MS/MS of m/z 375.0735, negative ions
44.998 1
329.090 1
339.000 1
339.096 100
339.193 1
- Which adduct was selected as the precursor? [M+Cl]-
- Formula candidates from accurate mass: C18H19ClF2O2 (-0.2 ppm), C16H15F3N2O3 (+1.8 ppm), C20H18FO2P (+3.7 ppm); 44 CHNOPSFCl formulas within 5 ppm
- Which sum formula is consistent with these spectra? C16H15F3N2O3
- Note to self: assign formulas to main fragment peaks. 339.096 C16H14F3N2O3-
- Double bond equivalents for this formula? 9
- Which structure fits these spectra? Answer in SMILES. CC(O)(CNC(=O)c1c[nH]c(=O)c(C(F)(F)F)c1)c1ccccc1
- Instrument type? Orbitrap ID-X
- Which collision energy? 15% (normalized)
